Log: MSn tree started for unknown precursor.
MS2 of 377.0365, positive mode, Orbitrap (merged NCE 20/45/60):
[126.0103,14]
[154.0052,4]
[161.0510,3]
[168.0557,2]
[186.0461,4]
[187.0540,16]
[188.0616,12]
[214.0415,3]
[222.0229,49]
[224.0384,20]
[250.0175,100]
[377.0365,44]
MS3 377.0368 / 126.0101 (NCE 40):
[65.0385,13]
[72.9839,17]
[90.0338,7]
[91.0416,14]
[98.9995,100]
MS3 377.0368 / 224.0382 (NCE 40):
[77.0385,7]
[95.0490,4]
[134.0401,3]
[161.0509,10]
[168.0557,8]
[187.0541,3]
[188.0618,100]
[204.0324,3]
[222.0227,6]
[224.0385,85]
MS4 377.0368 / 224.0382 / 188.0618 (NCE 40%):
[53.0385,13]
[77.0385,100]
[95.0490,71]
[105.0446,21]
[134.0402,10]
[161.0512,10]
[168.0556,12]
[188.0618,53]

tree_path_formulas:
C17H12Cl2FN4O+, minus C7H4ClNO gives C10H8ClFN3+, minus ClH gives C10H7FN3+
1. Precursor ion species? [M+H]+
2. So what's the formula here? C17H11Cl2FN4O
3. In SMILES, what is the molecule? O=C(Nc1ccccc1Cl)c1ccc(Nc2nc(Cl)ncc2F)cc1
